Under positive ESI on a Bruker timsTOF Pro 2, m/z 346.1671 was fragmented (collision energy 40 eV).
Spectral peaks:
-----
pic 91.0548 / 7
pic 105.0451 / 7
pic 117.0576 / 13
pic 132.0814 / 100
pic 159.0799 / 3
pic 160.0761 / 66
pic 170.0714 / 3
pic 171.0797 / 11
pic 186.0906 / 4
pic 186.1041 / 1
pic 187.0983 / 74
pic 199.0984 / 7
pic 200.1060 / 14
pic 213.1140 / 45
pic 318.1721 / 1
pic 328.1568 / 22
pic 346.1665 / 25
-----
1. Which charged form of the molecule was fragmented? [M+H]+
2. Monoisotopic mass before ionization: 345.1590
3. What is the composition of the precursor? C20H20N5O+
4. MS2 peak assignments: 328.1568 C20H18N5+, 213.1140 C12H13N4+, 187.0983 C10H11N4+, 160.0761 C10H10NO+, 132.0814 C9H10N+
5. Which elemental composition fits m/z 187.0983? C10H11N4+
6. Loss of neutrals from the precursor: H2O (water) to 328.1568
7. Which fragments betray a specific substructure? 91.0548 = benzyl/tropylium
8. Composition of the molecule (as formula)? C20H19N5O
9. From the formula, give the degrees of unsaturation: 14
10. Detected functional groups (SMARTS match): lactam, aniline nitrogen, benzene ring, pyridine, pyrimidine
11. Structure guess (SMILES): Cc1cc(NCCN2C(=O)Cc3ccccc32)nc(-c2ccncc2)n1
